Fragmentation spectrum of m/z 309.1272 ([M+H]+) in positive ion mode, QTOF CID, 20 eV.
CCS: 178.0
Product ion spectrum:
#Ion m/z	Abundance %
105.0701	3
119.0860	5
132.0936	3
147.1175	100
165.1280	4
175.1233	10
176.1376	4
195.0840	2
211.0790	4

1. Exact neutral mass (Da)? 308.1195
2. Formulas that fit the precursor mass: C8H20N8OS2 (-0.7 ppm), C15H20N2O3S (+1.5 ppm), C9H21N6O2PS (+4.8 ppm), C13H17FN6S (-6.6 ppm); 42 CHNOPSFCl formulas within 10 ppm
3. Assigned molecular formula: C15H20N2O3S
4. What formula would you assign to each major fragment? 211.0790 C11H15O2S+; 147.1175 C11H15+
5. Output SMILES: Cc1ccc(C(C)(C)C)cc1S(=O)(=O)Nc1cnoc1C
6. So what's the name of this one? 5-tert-butyl-2-methyl-N-(5-methyl-1,2-oxazol-4-yl)benzene-1-sulfonamide
